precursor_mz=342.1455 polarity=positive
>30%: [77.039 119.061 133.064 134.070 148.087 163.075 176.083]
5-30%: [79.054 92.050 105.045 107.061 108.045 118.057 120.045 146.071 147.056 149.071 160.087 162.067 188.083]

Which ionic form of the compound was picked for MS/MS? [M+H]+
Formula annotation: C18H19N3O4
Assigned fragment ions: 176.083 C9H10N3O+, 148.087 C8H10N3+, 134.070 C7H8N3+, 119.061 C7H7N2+, 77.039 C6H5+
Do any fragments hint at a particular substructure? 77.039 = phenyl
Annotated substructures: amide, alcohol, benzene ring, furan, pyrazole
Translate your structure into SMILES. Cc1occc1-c1cc(NC(=O)COc2ccccc2)n(CCO)n1
Instrument: Bruker timsTOF Pro 2
CE: 60 eV
Collision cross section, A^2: 184.9
